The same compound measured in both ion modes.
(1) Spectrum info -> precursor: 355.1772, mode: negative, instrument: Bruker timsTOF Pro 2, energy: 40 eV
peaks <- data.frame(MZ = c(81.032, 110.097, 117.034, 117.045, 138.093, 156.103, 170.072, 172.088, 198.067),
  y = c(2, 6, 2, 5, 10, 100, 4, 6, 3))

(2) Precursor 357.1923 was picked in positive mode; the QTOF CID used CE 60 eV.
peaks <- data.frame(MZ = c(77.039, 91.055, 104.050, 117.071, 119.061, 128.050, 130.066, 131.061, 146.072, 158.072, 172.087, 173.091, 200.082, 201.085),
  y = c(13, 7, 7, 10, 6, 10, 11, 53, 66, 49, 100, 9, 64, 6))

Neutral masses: 356.1845 from 355.1772 as [M-H]-, 356.1850 from 357.1923 as [M+H]+.
1. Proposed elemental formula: C19H24N4O3
2. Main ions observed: from the [M-H]- precursor, 172.088 C10H10N3-; 170.072 C10H8N3-; 156.103 C8H14NO2-; 138.093 C8H12NO-; 110.097 C7H12N-
3. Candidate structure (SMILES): C(CC1CCCCN1C(=O)CCc1nncn1-c1ccccc1)C(=O)O
